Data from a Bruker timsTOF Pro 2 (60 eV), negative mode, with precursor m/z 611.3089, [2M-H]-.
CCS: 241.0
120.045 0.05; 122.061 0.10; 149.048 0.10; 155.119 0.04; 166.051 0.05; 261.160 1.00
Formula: C16H22N2O4
Rdbe: 7
Smiles: CC1(C)CCN(CC(=O)N2CCc3occc3C2C(=O)O)C1
